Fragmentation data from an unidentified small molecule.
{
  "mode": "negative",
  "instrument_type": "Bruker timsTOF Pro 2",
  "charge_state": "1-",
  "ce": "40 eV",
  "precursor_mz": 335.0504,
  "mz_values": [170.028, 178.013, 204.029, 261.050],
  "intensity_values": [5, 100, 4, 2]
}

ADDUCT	[M-H]-
FORMULA	C15H13FN2O4S
SMILES	C(=O)(c1csc(-c2ccc(F)cc2)n1)N1CCOCC1C(=O)O
